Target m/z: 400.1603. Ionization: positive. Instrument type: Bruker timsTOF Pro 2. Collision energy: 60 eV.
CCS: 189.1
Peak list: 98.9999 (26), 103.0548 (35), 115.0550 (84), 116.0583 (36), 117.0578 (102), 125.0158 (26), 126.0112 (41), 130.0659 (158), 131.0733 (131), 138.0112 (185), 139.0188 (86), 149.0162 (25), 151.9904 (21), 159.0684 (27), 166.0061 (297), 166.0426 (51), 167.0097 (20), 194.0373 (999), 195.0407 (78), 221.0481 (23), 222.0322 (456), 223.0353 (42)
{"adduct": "[M+H]+", "formula": "C19H24ClF2N3O2", "smiles": "CCC1CN(C(=O)c2cc(N3CCCC3=O)ccc2Cl)CCN1CC(F)F", "name": "1-{4-chloro-3-[4-(2,2-difluoroethyl)-3-ethylpiperazine-1-carbonyl]phenyl}pyrrolidin-2-one"}
